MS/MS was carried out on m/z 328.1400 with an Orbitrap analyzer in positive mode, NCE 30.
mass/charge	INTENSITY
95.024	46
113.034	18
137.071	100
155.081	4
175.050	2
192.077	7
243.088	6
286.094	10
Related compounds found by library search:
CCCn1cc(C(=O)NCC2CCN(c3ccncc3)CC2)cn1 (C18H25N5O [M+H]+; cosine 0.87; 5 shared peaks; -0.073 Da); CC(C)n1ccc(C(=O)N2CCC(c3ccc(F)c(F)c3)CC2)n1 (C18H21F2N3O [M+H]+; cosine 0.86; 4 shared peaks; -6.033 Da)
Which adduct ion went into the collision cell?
[M+H]+
Suggest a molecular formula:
C16H17N5O3
Substructures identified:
amide, methoxy, benzene ring, pyrazole
Proposed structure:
COc1cccc(-c2nnc(NC(=O)c3ccnn3C(C)C)o2)c1
